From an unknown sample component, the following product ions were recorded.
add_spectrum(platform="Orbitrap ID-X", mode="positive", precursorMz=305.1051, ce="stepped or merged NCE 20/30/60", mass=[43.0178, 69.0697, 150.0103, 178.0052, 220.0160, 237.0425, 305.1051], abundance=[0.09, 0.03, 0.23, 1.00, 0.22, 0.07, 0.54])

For [M+H]+ the neutral molecule weighs 305.1051 - 1.0073 = 304.0978.
Elemental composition C16H17ClN2O2 (-0.1 ppm, RDBE 9), picked from 24 formulas within 5 ppm.
Subformula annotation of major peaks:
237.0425 C11H10ClN2O2+, loss of C5H8
220.0160 C11H7ClNO2+, loss of C5H11N
178.0052 C9H5ClNO+, loss of C7H13NO
150.0103 C8H5ClN+, loss of C8H13NO2
69.0697 C5H9+, loss of C11H9ClN2O2
Formula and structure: C16H17ClN2O2; Cc1onc(-c2ccccc2Cl)c1C(=O)NC1CCCC1
